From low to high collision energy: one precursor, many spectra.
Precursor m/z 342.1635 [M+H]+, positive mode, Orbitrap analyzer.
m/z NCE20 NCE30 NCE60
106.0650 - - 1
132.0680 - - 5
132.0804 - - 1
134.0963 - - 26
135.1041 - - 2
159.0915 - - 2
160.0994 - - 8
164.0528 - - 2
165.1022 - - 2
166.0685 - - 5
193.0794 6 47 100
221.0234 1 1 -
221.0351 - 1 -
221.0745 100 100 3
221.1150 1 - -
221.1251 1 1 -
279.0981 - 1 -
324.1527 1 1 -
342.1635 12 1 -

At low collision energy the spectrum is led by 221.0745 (C11H13N2OS+); at high energy, 193.0794 (C10H13N2S+) takes over.
1. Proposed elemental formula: C19H23N3OS
2. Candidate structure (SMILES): Cc1ccc(C)c(NC(=O)CSc2nc(C)c3c(n2)CCCC3)c1
3. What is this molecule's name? N-(2,5-dimethylphenyl)-2-[(4-methyl-5,6,7,8-tetrahydroquinazolin-2-yl)sulfanyl]acetamide
